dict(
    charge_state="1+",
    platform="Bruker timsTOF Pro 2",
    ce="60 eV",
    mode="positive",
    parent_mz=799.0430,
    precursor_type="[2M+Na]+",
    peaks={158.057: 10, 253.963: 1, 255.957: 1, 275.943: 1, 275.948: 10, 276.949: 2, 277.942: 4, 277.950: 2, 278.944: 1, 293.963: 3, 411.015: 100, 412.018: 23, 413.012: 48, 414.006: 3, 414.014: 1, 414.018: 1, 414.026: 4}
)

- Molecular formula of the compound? C16H12ClF3N2O2S
- Deduce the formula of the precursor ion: C32H24Cl2F6N4NaO4S2+
